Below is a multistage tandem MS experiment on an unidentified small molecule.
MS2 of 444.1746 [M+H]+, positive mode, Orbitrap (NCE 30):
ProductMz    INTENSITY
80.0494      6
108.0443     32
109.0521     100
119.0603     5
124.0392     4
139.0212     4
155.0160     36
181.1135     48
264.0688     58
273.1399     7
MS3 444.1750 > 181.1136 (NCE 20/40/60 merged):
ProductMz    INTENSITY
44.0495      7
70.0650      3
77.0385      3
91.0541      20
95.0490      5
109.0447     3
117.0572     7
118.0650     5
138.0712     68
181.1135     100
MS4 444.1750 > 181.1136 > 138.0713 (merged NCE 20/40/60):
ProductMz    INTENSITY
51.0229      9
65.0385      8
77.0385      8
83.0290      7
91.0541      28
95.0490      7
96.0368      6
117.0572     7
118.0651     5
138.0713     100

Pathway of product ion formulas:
C23H27FN3O3S+ -(C13H13NO3S)-> C10H14FN2+ -(C2H5N)-> C8H9FN+
Best-fit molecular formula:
C23H26FN3O3S
Proposed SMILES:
Cc1ccc(S(=O)(=O)NCC(c2ccco2)N2CCN(c3ccccc3F)CC2)cc1
